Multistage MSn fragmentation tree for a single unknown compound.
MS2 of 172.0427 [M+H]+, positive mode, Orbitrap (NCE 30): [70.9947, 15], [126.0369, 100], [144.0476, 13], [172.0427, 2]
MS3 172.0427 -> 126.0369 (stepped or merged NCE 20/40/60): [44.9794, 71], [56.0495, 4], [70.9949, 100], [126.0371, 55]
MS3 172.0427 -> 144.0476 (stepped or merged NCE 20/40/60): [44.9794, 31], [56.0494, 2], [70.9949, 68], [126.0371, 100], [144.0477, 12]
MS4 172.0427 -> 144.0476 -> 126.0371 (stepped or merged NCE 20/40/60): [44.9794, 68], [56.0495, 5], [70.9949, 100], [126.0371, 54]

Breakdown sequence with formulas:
C7H10NO2S+ -(CH2O2)-> C6H8NS+
C7H10NO2S+ -(CO)-> C6H10NOS+ -(H2O)-> C6H8NS+
FORMULA	C7H9NO2S
SMILES	CCc1nc(CC(=O)O)cs1
NAME	2-(2-ethyl-1,3-thiazol-4-yl)acetic acid
